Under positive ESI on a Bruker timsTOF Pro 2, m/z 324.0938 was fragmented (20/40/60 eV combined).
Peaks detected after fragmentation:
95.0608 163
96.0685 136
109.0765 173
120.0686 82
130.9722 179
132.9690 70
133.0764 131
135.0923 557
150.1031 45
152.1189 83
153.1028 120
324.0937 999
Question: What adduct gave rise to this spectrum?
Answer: [M+H]+
Question: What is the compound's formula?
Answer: C15H18ClN3OS
Question: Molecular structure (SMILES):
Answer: Cc1cn2c(n1)CCC(NC(=O)CCc1ccc(Cl)s1)C2
